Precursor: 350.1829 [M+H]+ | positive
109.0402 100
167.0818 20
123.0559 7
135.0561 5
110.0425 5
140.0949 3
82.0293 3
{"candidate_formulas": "C13H24FN5O5 (-1.5 ppm), C16H23N5O4 (+1.8 ppm), C10H24N9O3P (+4.7 ppm), C10H25F2N5O6 (-4.8 ppm), C16H23F4N3O (-6.0 ppm); 33 CHNOPSFCl formulas within 10 ppm", "formula": "C16H23N5O4", "fragments": "167.0818 C8H11N2O2+; 123.0559 C6H7N2O+; 109.0402 C5H5N2O+", "groups": "amide, methoxy, pyrazole", "name": "1-(2-methoxyethyl)-3-methyl-N-[(3S,4S)-4-[(1-methyl-1H-pyrazol-4-yl)oxy]oxolan-3-yl]-1H-pyrazole-4-carboxamide", "smiles": "COCCn1cc(C(=O)NC2COCC2Oc2cnn(C)c2)c(C)n1", "instrument": "Bruker timsTOF Pro 2", "collision_energy": "60 eV", "ccs": "173.7"}
